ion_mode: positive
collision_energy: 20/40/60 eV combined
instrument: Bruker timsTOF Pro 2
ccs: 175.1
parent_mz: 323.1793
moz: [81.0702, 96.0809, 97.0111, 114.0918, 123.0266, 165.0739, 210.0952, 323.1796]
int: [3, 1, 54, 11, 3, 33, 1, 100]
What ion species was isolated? [M+H]+
Exact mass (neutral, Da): 322.1715
Formula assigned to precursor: C17H27N2O2S+
Exercise: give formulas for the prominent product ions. 165.0739 C10H13S+; 114.0918 C6H12NO+; 97.0111 C5H5S+; 81.0702 C6H9+
m/z 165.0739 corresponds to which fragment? C10H13S+
Single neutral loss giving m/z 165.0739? C7H14N2O2
Give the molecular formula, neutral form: C17H26N2O2S
RDB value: 6
Detected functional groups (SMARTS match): amide; secondary amine; thiophene
SMILES: O=C(NCC1CNCCCO1)C1(c2cccs2)CCCCC1
Putative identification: N-[(1,4-oxazepan-2-yl)methyl]-1-(thiophen-2-yl)cyclohexane-1-carboxamide
